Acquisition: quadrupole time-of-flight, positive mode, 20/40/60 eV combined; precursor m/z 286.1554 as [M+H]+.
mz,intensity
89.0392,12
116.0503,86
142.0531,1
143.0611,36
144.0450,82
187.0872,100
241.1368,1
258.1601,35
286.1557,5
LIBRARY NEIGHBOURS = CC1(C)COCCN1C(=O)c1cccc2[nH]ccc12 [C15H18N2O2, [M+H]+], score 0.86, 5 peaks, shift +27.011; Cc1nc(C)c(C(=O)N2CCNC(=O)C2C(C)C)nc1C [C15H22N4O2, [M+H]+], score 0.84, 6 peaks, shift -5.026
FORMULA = C16H19N3O2
PRECURSOR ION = C16H20N3O2+
FRAGMENTS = 187.0872 C11H11N2O+; 144.0450 C9H6NO+; 116.0503 C8H6N+
SMILES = CC(C)C1C(=O)NCCN1C(=O)c1cccc2cc[nH]c12
NAME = 4-(1H-indole-7-carbonyl)-3-(propan-2-yl)piperazin-2-one
